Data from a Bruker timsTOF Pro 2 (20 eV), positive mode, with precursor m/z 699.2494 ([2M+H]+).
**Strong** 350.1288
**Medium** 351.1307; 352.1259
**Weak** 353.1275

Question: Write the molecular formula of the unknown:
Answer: C15H19N5O3S
